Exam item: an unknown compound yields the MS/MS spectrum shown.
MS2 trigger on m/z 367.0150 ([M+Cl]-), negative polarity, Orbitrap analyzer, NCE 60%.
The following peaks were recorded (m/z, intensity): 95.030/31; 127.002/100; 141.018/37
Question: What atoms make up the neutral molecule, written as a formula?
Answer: C16H13FN2OS2
Question: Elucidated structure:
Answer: Cc1nc2cc(NC(=O)CSc3ccc(F)cc3)ccc2s1
